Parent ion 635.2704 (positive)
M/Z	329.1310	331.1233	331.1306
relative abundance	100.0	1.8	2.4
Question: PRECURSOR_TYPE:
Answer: [2M+Na]+
Question: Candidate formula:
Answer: C16H22N2O2S
Question: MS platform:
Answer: Bruker timsTOF Pro 2
Question: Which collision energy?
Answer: stepped 20/40/60 eV
Question: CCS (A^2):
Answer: 249.2
